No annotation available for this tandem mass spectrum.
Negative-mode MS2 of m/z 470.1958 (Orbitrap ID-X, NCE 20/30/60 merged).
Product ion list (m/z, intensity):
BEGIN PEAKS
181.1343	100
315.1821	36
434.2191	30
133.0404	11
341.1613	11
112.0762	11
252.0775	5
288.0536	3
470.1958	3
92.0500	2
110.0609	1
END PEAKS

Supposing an [M+Cl]- ion, M works out to 470.1958 - 34.9694 = 435.2264 Da.
My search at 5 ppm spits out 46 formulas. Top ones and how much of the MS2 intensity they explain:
C19H30ClN9O +0.5 ppm, 100%
C24H29N5O3 -1.5 ppm, 99%
C19H29F4N5O2 +1.5 ppm, 100%
Coverage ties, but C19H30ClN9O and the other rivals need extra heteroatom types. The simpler C24H29N5O3 is right (-1.5 ppm; RDBE 13).
So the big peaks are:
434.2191 C24H28N5O3-, loss of hydrogen chloride (ClH)
341.1613 C18H21N4O3-, loss of C6H8ClN
315.1821 C17H23N4O2-, loss of C7H6ClNO
252.0775 C14H10N3O2-, loss of C10H19ClN2O
181.1343 C10H17N2O-, loss of C14H12ClN3O2
133.0404 C7H5N2O-, loss of C17H24ClN3O2
112.0762 C6H10NO-, loss of C18H19ClN4O2
Suggested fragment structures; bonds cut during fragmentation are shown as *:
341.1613 *C(=O)Nc1ccc(NC(=O)N2CCCC(C(=O)NCC3CC3)C2)cc1
315.1821 *Nc1ccc(NC(=O)N2CCCC(C(=O)NCC3CC3)C2)cc1
252.0775 *C(=O)Nc1ccc(NC(=O)Nc2ccccc2)cc1
181.1343 *N1CCCC(C(=O)NCC2CC2)C1
The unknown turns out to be N3-(CYCLOPROPYLMETHYL)-N1-{4-[(PHENYLCARBAMOYL)AMINO]PHENYL}PIPERIDINE-1,3-DICARBOXAMIDE; its formula is C24H29N5O3 and its SMILES is O=C(Nc1ccccc1)Nc1ccc(NC(=O)N2CCCC(C(=O)NCC3CC3)C2)cc1.
